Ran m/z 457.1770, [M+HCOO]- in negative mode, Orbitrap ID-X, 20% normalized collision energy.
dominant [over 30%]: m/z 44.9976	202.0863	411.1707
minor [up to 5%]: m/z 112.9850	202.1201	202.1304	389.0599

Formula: C26H24N2O3
Smiles: O=C1OC2(CCN(C(=O)NC(c3ccccc3)c3ccccc3)CC2)c2ccccc21
